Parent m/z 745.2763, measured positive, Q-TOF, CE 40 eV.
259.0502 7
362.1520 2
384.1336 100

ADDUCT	[2M+Na]+
FORMULA	C18H20FN3O4
SMILES	O=C(CCc1nc(-c2ccc(F)cc2)no1)NC1(C(=O)O)CCCCC1
